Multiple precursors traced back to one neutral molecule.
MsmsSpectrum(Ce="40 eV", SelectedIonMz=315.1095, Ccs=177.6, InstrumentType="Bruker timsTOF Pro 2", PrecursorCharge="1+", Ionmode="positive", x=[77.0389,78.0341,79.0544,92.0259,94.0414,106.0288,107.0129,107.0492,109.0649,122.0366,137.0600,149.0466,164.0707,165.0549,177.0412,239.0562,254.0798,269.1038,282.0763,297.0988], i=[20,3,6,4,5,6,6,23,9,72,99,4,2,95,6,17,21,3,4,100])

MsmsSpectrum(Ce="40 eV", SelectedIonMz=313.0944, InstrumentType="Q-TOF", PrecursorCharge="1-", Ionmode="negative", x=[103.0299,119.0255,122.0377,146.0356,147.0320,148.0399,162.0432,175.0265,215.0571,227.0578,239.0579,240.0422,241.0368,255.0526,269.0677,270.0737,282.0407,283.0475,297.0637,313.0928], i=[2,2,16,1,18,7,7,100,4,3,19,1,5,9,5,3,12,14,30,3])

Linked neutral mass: 314.1022 from 315.1095 as [M+H]+, 314.1017 from 313.0944 as [M-H]-
1. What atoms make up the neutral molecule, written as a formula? C15H14N4O4
2. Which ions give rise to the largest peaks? from the [M-H]- precursor, 297.0637 C14H9N4O4-; 283.0475 C13H7N4O4-; 239.0579 C12H7N4O2-; 175.0265 C7H3N4O2-; 147.0320 C6H3N4O-
3. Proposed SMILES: COc1cc(OC)cc(C(=O)Nc2nnc(-c3ccoc3)[nH]2)c1
